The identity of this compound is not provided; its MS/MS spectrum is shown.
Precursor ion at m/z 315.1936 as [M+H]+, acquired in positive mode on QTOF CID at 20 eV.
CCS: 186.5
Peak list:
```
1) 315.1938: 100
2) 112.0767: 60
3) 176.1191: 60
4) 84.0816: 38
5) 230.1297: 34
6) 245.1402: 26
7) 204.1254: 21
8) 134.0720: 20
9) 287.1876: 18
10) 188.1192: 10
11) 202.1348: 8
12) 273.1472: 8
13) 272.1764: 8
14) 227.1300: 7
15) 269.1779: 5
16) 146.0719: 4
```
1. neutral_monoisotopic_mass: 314.1855
2. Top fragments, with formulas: 273.1472 C13H17N6O+; 204.1254 C10H14N5+; 112.0767 C6H10NO+; 84.0816 C5H10N+
3. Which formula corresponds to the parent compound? C16H22N6O
4. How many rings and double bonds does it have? 9
5. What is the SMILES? CC(C)n1nnnc1-c1cccc(NC(=O)C2CCCNC2)c1
6. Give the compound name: N-{3-[1-(propan-2-yl)-1H-1,2,3,4-tetrazol-5-yl]phenyl}piperidine-3-carboxamide
